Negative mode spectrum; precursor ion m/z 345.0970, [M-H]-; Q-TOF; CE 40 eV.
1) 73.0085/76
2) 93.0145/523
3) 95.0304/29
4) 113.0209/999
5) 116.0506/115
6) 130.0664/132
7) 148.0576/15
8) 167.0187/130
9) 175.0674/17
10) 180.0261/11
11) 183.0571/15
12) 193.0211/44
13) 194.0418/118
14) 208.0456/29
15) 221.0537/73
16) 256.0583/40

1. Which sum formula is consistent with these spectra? C17H13F3N4O
2. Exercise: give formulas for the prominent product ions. 113.0209 C6H3F2-; 93.0145 C6H2F-; 73.0085 C6H-
3. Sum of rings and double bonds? 12
4. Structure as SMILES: Cc1c(NC(=O)c2cc(F)cc(F)c2)nnn1Cc1ccccc1F
